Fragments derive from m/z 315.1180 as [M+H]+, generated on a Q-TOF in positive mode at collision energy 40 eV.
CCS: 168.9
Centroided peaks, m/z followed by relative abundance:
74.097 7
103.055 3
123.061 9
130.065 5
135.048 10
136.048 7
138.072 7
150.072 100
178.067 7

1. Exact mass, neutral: 314.1100
2. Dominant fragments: 150.072 C9H9FN+; 135.048 C5H11O2S+; 123.061 C8H8F+
3. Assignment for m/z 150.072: C9H9FN+
4. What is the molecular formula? C14H19FN2O3S
5. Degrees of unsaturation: 6
6. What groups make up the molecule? amide; sulfonamide; benzene ring; aryl fluoride
7. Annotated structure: CCN(CC)S(=O)(=O)CC(=O)N1CCc2ccc(F)cc21
